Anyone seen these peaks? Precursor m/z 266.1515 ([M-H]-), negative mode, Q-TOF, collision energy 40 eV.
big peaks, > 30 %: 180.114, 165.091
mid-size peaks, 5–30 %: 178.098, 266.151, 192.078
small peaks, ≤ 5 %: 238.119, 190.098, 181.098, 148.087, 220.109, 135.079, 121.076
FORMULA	C13H21N3O3
SMILES	CCOCC(=O)Nc1cc(C2CCCOC2)nn1C
NAME	2-ethoxy-N-[1-methyl-3-(oxan-3-yl)-1H-pyrazol-5-yl]acetamide
